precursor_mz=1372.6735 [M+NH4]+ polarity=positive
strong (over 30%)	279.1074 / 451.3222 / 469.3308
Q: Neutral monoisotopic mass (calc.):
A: 1354.6405
Q: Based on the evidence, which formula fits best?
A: C63H102O31
Q: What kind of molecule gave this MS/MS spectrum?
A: Terpene glycosides
Q: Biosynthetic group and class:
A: Terpenoids / Triterpenoids
Q: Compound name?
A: Mi-saponin B
Q: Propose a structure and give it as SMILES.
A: CC1OC(OC2C(O)COC(OC3C(C)OC(OC4C(OC(=O)C56CCC(C)(C)CC5C5=CCC7C8(C)CC(O)C(OC9OC(CO)C(O)C(O)C9O)C(C)(CO)C8C(O)CC7(C)C5(C)CC6)OCC(O)C4O)C(O)C3OC3OCC(O)(CO)C3O)C2O)C(O)C(O)C1O
Q: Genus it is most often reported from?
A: Madhuca
Q: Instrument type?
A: Orbitrap ID-X
Q: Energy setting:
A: NCE 15
